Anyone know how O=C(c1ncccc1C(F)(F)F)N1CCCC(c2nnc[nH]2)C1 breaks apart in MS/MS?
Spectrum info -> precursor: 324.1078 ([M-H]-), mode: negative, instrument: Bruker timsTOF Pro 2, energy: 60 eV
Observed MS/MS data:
1) moz=75.0048 | abundance=59
2) moz=81.0352 | abundance=245 | label=C5H5O-
3) moz=94.0411 | abundance=999 | label=C4H4N3-
4) moz=94.0448 | abundance=136
5) moz=106.0101 | abundance=266 | label=C6HFN-
6) moz=106.0282 | abundance=239 | label=C6H4NO-
7) moz=107.0494 | abundance=181
8) moz=108.0577 | abundance=106
9) moz=118.0408 | abundance=101 | label=C6H4N3-
10) moz=120.0568 | abundance=271 | label=C6H6N3-
11) moz=121.0516 | abundance=146 | label=C5H5N4-
12) moz=121.0537 | abundance=49
13) moz=126.0160 | abundance=265 | label=C6H2F2N-
14) moz=135.0381 | abundance=80
15) moz=135.0673 | abundance=52 | label=C6H7N4-
16) moz=149.0837 | abundance=869 | label=C7H9N4-
CCS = 173.2
